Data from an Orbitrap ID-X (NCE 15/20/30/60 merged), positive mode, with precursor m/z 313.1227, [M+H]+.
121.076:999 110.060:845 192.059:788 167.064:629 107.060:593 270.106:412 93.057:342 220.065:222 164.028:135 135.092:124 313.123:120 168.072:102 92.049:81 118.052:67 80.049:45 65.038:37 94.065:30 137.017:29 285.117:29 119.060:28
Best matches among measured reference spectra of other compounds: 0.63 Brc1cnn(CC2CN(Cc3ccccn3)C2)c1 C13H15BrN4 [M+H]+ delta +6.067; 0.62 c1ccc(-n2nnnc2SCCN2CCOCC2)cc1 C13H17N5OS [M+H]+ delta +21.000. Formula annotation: C15H16N6S. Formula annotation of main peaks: 220.065 C9H10N5S+, 168.072 C8H12N2S+, 167.064 C8H11N2S+, 135.092 C8H11N2+, 121.076 C7H9N2+, 107.060 C6H7N2+, 93.057 C6H7N+, 92.049 C6H6N+. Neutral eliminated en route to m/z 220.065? C6H7N. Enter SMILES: c1ccc(-n2nnnc2SCCNCc2ccccn2)cc1.
